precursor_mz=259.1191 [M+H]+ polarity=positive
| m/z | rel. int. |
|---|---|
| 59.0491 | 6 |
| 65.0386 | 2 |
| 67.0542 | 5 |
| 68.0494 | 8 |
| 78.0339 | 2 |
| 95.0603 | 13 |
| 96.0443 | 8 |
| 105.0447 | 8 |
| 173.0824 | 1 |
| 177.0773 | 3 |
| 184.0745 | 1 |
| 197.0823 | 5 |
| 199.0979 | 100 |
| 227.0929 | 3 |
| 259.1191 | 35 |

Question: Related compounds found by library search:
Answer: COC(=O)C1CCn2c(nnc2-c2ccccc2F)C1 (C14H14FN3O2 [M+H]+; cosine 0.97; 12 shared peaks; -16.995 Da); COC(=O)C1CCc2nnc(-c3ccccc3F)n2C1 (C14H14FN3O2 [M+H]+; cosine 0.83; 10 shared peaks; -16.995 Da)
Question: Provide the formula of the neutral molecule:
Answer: C13H14N4O2
Question: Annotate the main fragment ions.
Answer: 199.0979 C11H11N4+; 197.0823 C11H9N4+; 105.0447 C6H5N2+; 67.0542 C5H7+; 59.0491 C3H7O+
Question: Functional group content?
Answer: ester, methoxy, pyridine
Question: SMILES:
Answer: COC(=O)C1CCn2c(nnc2-c2cccnc2)C1
Question: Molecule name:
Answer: methyl 3-(pyridin-3-yl)-5H,6H,7H,8H-[1,2,4]triazolo[4,3-a]pyridine-7-carboxylate
Question: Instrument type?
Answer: Orbitrap ID-X
Question: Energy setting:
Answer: NCE 45%
